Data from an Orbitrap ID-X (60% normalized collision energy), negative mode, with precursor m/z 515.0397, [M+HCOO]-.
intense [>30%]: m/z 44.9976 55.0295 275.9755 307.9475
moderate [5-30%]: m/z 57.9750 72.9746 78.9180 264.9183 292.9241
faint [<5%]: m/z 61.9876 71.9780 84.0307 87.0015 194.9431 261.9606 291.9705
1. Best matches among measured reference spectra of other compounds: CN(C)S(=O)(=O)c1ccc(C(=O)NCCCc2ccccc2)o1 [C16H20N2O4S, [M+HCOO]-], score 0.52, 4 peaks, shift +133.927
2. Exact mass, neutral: 470.0412
3. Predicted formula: C21H19BrN4O2S
4. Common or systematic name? 2-{[5-(5-bromo-1-benzofuran-2-yl)-4-methyl-4H-1,2,4-triazol-3-yl]sulfanyl}-N-(1-phenylethyl)acetamide
5. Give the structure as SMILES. CC(NC(=O)CSc1nnc(-c2cc3cc(Br)ccc3o2)n1C)c1ccccc1
